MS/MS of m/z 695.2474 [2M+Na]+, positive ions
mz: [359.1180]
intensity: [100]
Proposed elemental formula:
C17H18F2N2O3
Instrument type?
Bruker timsTOF Pro 2
CE:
40 eV
Collision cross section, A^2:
241.3
